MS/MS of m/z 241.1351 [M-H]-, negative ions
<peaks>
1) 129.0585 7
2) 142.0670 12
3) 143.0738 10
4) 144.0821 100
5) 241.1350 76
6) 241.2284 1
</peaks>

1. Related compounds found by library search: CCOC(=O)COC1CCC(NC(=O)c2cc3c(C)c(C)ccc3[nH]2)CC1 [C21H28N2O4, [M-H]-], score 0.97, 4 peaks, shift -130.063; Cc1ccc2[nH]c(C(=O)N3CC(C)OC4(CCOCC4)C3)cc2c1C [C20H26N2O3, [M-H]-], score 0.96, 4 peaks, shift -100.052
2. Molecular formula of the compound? C15H18N2O
3. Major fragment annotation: 144.0821 C10H10N-, 143.0738 C10H9N-, 142.0670 C10H8N-, 129.0585 C9H7N-
4. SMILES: Cc1ccc2[nH]c(C(=O)NCC3CC3)cc2c1C
5. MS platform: Bruker timsTOF Pro 2
6. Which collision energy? stepped 20/40/60 eV
7. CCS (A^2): 164.6
